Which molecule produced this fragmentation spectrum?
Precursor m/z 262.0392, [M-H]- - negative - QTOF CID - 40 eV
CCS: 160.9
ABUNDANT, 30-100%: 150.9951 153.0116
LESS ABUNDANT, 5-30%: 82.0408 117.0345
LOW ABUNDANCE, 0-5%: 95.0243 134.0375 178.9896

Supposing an [M-H]- ion, M works out to 262.0392 + 1.0073 = 263.0465 Da.
formula_candidates=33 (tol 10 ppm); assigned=C12H10ClN3O2; error=+1.2 ppm; rdbe=9
Diagnostic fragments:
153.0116 C8H6ClO-, loss of C4H3N3O
150.9951 C8H4ClO-, loss of C4H5N3O
117.0345 C8H5O-, loss of C4H4ClN3O
82.0408 C3H4N3-, loss of C9H5ClO2
Substructures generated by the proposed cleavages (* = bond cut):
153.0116 *C1Cc2cc(Cl)ccc2O1
150.9951 *C1Cc2cc(Cl)ccc2O1
117.0345 *c1ccc2c(c1)CC(*)O2
82.0408 *Nc1cn[nH]c1
Compound: 5-chloro-N-(1H-pyrazol-4-yl)-2,3-dihydro-1-benzofuran-2-carboxamide. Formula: C12H10ClN3O2. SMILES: O=C(Nc1cn[nH]c1)C1Cc2cc(Cl)ccc2O1.
